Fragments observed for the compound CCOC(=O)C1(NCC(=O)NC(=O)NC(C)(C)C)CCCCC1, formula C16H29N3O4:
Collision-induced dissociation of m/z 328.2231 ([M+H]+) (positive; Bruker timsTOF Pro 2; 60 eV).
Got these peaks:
<pre>
155.1182,0.099
127.0757,0.061
110.0967,0.976
109.0650,0.025
101.0342,0.021
81.0699,1.000
79.0542,0.279
77.0386,0.044
</pre>
CCS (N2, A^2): 185.9
